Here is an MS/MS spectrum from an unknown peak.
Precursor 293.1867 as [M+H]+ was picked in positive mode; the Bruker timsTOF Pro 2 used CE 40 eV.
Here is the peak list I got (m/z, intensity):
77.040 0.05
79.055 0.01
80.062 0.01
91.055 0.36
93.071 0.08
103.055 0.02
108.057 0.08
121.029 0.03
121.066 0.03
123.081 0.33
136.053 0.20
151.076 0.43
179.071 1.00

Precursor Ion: C16H25N2O3+
Formula: C16H24N2O3
Smiles: CNCC1CCN(C(=O)c2cc(OC)c(C)c(OC)c2)C1
Name: {[1-(3,5-dimethoxy-4-methylbenzoyl)pyrrolidin-3-yl]methyl}(methyl)amine
